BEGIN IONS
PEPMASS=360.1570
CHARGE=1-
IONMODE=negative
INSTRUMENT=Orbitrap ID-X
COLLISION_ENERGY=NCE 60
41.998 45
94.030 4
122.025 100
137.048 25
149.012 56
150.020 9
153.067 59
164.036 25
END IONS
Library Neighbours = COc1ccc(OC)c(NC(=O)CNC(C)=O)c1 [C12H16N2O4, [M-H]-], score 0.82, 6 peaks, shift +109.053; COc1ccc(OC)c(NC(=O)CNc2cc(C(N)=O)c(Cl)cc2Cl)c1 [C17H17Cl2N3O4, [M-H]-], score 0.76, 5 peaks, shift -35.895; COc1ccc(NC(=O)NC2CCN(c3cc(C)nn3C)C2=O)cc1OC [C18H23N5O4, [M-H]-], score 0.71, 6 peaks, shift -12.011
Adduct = [M-H]-
Neutral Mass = 361.1638
Candidate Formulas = C9H25F2N9S2 (+0.1 ppm), C18H23N3O5 (+1.4 ppm), C15H24FN3O6 (-1.8 ppm), C13H24ClF4N5 (-3.8 ppm), C13H24ClN7O3 (+3.8 ppm); 31 CHNOPSFCl formulas within 5 ppm
Formula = C18H23N3O5
Smiles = COc1ccc(NC(=O)C(C)N2C(=O)NC3(CCCC3)C2=O)cc1OC
